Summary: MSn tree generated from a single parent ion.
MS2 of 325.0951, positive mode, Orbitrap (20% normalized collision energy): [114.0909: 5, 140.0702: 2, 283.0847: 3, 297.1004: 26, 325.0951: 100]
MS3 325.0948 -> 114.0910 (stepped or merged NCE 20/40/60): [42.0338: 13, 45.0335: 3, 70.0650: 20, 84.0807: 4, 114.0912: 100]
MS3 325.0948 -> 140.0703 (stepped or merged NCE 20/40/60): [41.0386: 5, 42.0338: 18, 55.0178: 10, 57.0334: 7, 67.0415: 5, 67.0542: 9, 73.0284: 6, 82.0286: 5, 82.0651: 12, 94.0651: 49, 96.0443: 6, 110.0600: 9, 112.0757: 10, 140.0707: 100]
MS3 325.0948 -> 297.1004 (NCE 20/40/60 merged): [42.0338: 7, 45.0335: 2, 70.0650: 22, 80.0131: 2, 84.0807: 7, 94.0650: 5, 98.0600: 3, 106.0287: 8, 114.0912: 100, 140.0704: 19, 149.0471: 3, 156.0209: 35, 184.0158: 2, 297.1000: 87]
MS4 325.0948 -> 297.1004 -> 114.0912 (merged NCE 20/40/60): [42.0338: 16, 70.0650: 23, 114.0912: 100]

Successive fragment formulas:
C15H18ClN2O4+ -(C9H6ClNO3)-> C6H12NO+
C15H18ClN2O4+ -(C8H8ClNO2)-> C7H10NO2+
C15H18ClN2O4+ -(CO)-> C14H18ClN2O3+ -(C8H6ClNO2)-> C6H12NO+
Adduct	[M+H]+
Formula	C15H17ClN2O4
Smiles	COc1ccc(N2C(=O)CC(N3CCOCC3)C2=O)cc1Cl
